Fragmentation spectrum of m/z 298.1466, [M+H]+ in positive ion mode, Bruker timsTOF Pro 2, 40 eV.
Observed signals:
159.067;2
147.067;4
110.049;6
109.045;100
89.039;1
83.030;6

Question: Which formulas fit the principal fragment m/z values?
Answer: 147.067 C7H7N4+; 109.045 C7H6F+
Question: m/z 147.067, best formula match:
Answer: C7H7N4+
Question: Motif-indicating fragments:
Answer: 109.045 = fluorobenzyl
Question: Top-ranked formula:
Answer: C16H16FN5
Question: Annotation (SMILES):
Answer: N#Cc1nccnc1N1CCN(Cc2cccc(F)c2)CC1
